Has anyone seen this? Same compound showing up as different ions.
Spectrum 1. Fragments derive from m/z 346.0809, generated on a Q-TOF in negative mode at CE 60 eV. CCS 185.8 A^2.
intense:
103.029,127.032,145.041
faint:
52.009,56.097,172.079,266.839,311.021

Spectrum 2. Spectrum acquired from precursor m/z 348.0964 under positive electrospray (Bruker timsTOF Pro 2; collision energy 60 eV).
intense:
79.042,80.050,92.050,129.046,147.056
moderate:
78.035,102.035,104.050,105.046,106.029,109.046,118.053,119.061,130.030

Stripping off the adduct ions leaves 347.0882 from 346.0809 as [M-H]-, 347.0891 from 348.0964 as [M+H]+.
FORMULA: C17H12F3N3O2
FRAGMENTS: from the [M-H]- precursor, 145.041 C8H5N2O-
SMILES: O=C(NC(c1ccccc1)C(F)(F)F)c1cc(-c2cccnc2)on1
NAME: 5-(pyridin-3-yl)-N-(2,2,2-trifluoro-1-phenylethyl)-1,2-oxazole-3-carboxamide
